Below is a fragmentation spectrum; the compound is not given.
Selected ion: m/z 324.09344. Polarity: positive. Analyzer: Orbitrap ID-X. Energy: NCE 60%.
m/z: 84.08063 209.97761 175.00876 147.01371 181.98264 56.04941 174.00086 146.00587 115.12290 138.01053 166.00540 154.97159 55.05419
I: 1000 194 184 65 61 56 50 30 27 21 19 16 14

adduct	[M+H]+
formula	C15H18ClN3OS
smiles	CNC1CCCN(C(=O)c2c[nH]cc2-c2ccc(Cl)s2)C1
